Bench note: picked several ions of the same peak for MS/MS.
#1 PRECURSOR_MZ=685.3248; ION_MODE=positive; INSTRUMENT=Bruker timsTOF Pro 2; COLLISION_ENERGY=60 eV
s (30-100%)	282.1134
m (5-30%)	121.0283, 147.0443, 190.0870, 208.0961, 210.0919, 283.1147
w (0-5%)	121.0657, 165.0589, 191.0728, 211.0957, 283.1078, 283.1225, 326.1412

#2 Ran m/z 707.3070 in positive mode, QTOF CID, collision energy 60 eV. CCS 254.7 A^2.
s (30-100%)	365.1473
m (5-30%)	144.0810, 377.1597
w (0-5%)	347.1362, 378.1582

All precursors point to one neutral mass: 342.1588 from 685.3248 as [2M+H]+, 342.1589 from 707.3070 as [2M+Na]+.
formula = C19H22N2O4
fragments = from the [2M+Na]+ precursor, 365.1473 C19H22N2NaO4+, 144.0810 C10H10N+
smiles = Cc1cccc(NC(=O)C(C)Oc2cccc(C(=O)NCCO)c2)c1
name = N-(2-hydroxyethyl)-3-{1-[(3-methylphenyl)carbamoyl]ethoxy}benzamide
